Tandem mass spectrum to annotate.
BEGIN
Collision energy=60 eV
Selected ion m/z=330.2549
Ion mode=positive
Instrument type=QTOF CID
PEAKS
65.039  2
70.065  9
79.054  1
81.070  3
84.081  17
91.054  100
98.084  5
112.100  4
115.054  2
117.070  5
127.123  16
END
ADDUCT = [M+H]+
FORMULA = C20H31N3O
SMILES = C(C)(C(=O)NC1(c2ccccc2)CCCCC1)N1CCN(C)CC1
